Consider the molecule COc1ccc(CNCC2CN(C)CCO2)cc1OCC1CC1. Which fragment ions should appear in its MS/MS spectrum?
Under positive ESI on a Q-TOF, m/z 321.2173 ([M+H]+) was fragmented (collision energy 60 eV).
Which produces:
137.060:100 122.037:55 94.041:28 91.054:5 109.065:4 77.039:4 81.070:2
CCS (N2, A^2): 172.0
